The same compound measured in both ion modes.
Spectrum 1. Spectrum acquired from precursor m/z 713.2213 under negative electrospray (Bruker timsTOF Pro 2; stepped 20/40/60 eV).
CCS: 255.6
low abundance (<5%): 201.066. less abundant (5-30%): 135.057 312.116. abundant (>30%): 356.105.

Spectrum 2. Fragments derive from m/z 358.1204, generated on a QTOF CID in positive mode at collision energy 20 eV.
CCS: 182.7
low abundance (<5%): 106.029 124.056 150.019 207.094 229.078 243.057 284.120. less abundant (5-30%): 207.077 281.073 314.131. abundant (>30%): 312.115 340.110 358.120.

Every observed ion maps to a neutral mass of 357.1143 from 713.2213 as [2M-H]-; 357.1131 from 358.1204 as [M+H]+.
Formula: C18H16FN3O4
Fragments: from the [M+H]+ precursor, 340.110 C18H15FN3O3+, 314.131 C17H17FN3O2+, 312.115 C17H15FN3O2+, 281.073 C16H10FN2O2+, 207.077 C10H11N2O3+
Smiles: CN(C(=O)c1ccc(C(=O)O)nc1)C1CCN(c2ccccc2F)C1=O
